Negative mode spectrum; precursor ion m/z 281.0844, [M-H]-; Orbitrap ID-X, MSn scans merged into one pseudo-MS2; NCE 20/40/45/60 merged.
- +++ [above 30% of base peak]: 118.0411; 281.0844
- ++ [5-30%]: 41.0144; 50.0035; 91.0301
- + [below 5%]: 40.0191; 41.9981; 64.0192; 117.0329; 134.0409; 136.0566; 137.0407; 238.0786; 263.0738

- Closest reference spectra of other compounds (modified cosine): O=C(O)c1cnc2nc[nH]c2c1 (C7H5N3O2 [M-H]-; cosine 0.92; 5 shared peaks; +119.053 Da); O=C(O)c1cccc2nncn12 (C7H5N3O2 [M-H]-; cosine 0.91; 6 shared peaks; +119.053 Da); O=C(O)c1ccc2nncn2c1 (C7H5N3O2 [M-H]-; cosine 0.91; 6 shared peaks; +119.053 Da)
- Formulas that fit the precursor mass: C15H11FN4O (0.0 ppm), C12H20F2OS2 (-2.4 ppm), C17H15ClN2 (-2.5 ppm); 15 CHNOPSFCl formulas within 5 ppm
- Which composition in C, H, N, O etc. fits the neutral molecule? C15H11FN4O
- Major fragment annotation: 263.0738 C15H8FN4-; 118.0411 C6H4N3-; 50.0035 C3N-; 41.9981 CNO-
- Indicative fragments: 41.9981 = cyanate
- Contained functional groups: amide, benzene ring, pyridine, imidazole, aryl fluoride
- Candidate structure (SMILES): O=C(c1ccnc2nc[nH]c12)N1CCc2ccc(F)cc21
